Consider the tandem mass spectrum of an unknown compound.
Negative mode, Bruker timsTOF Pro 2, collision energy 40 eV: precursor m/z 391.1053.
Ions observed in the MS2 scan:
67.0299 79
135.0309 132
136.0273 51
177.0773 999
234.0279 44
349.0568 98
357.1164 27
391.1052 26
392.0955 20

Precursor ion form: [M-H]-. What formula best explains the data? C18H18F2N4O2S. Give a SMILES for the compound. n1c(C(=O)Nc2nc(-c3ccc(OC(F)F)cc3)c(C)s2)ccn1C(C)C.
